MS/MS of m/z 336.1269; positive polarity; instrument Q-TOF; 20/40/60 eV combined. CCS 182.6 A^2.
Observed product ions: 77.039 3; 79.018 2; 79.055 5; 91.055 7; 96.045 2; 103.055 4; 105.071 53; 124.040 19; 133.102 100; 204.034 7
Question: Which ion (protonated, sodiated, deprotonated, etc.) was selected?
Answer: [M+H]+
Question: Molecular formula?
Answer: C17H21NO4S
Question: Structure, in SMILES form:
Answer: CCc1ccc(C(C)NC(=O)c2ccc(CS(C)(=O)=O)o2)cc1
